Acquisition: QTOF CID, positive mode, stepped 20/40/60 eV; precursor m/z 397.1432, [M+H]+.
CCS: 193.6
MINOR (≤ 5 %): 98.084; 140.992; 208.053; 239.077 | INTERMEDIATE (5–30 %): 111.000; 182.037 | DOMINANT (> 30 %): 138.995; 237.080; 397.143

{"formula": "C21H21ClN4O2", "rdbe": "13", "smiles": "Cn1c(CN2CCN(C(=O)c3ccc(Cl)cc3)CC2)nc2ccccc2c1=O"}
